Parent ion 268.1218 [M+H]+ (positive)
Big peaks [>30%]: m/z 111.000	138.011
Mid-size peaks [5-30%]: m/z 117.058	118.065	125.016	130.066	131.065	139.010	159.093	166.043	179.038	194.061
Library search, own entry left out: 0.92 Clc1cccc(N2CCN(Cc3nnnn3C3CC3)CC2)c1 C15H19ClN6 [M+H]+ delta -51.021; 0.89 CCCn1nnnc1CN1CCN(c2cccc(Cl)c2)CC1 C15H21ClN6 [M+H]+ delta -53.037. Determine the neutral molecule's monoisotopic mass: 267.1138. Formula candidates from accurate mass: C10H19ClFN3O2 (-1.7 ppm), C13H18ClN3O (+2.6 ppm), C11H14FN5O2 (+5.1 ppm); 17 CHNOPSFCl formulas within 10 ppm. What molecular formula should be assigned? C13H18ClN3O. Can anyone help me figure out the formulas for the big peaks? 179.038 C9H8ClN2+, 159.093 C10H11N2+, 138.011 C7H5ClN+, 130.066 C9H8N+, 125.016 C7H6Cl+, 118.065 C8H8N+, 117.058 C8H7N+, 111.000 C6H4Cl+. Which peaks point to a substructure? 125.016 = chlorobenzyl. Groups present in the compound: amide; tertiary amine; aniline nitrogen; benzene ring; piperazine; aryl chloride. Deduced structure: c1ccc(Cl)c(N2CCN(CCC(N)=O)CC2)c1. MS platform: Bruker timsTOF Pro 2. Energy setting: 60 eV. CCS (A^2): 161.7.
